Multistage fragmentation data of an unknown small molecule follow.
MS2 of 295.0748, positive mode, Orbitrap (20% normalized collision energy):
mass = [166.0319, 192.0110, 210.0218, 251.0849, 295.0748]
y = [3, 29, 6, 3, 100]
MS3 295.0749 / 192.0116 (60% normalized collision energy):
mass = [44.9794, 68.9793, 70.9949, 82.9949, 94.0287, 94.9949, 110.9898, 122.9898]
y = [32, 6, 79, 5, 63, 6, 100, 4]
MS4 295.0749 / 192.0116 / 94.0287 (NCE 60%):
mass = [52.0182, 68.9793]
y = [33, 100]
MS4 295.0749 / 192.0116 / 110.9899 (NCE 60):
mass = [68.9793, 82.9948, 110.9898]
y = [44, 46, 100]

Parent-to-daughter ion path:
C13H15N2O4S+, minus C4H9NO2 gives C9H6NO2S+, minus C4H2OS gives C5H4NO+
C13H15N2O4S+, minus C4H9NO2 gives C9H6NO2S+, minus C4H3NO gives C5H3OS+
Ion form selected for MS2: [M+H]+
Molecular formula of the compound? C13H14N2O4S
Structural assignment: c1coc(-c2nc(C(=O)N(C)C(C)C(=O)O)c(C)s2)c1
